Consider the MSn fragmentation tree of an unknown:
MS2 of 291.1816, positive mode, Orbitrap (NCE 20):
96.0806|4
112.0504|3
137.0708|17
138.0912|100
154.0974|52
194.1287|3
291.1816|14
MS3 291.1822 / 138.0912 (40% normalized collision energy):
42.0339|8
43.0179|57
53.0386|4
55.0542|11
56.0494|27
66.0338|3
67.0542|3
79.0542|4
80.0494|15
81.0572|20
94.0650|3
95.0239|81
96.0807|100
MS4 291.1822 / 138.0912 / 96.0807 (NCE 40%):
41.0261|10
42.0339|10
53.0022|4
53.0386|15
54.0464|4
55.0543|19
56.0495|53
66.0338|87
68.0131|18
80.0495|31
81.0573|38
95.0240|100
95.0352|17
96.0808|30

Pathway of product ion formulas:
C15H23N4O2+, minus C7H11N3O gives C8H12NO+, minus C2H2O gives C6H10N+
adduct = [M+H]+
formula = C15H22N4O2
smiles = Cc1noc(C)c1C(C)(C)NC(=O)c1cnn(C(C)C)c1
